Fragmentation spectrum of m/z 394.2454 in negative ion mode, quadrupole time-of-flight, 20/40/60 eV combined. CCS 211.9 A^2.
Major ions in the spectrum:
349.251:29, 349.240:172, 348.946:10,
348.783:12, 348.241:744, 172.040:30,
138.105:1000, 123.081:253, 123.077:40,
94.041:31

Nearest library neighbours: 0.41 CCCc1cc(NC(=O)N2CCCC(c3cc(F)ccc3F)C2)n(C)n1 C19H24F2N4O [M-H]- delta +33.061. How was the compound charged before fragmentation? [M+HCOO]-. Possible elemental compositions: C18H39NOS2 (-0.3 ppm), C18H31N5O2 (-1.7 ppm), C15H32FN5O3 (-4.9 ppm), C16H36N3O3P (-6.4 ppm), C21H35NOS (+9.3 ppm); 11 CHNOPSFCl formulas within 10 ppm. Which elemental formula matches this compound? C18H31N5O2. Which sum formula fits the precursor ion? C19H32N5O4-. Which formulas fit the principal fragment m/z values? 348.241 C18H30N5O2-; 138.105 C7H12N3-; 123.081 C8H11O-. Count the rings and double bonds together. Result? 6. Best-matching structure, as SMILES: CCCc1cc(NC(=O)NC2CCN(CC3CCOC3)CC2)n(C)n1.
